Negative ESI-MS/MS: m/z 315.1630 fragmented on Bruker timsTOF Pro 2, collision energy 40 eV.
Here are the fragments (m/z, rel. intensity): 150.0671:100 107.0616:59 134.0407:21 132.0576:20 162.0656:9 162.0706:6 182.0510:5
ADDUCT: [M-H]-
FORMULA: C17H21FN4O
SMILES: n1[nH]c(C2CC2)cc1C(=O)NCC(c1cccc(F)c1)N(C)C
